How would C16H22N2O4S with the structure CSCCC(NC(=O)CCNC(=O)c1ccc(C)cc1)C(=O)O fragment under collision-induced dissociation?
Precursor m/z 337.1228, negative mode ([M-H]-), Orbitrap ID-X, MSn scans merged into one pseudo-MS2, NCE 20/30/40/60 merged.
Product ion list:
above 30% of base peak: 41.998 46.996 | 5-30%: 44.998 110.061 134.061 148.043 154.050 202.053 | below 5%: 96.045 100.040 158.064 337.120
